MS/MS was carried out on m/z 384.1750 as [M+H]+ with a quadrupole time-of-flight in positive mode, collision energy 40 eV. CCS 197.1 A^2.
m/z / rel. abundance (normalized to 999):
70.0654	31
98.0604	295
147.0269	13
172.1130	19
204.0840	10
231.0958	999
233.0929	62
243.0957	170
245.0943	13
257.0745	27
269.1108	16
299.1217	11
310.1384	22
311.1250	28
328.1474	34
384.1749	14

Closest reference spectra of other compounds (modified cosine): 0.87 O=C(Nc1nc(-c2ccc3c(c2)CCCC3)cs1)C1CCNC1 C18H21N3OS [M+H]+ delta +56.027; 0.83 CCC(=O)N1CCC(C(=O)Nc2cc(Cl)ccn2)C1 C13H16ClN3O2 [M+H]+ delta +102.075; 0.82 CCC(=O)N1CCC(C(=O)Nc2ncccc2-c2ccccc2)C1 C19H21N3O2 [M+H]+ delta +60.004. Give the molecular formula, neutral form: C21H25N3O2S. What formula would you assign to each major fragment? 328.1474 C18H22N3OS+; 243.0957 C14H15N2S+; 231.0958 C13H15N2S+; 98.0604 C5H8NO+; 70.0654 C4H8N+. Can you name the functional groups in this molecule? amide, benzene ring, pyrrolidine, thiazole. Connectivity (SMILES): CCC(=O)N1CCC(C(=O)Nc2nc(-c3ccc4c(c3)CCCC4)cs2)C1. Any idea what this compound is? 1-propanoyl-N-[4-(5,6,7,8-tetrahydronaphthalen-2-yl)-1,3-thiazol-2-yl]pyrrolidine-3-carboxamide.
